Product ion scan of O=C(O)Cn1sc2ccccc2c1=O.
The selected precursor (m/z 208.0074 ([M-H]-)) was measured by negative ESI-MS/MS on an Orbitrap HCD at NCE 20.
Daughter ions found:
mz,intensity
41.998,5
109.012,89
137.006,3
164.017,100
208.007,3
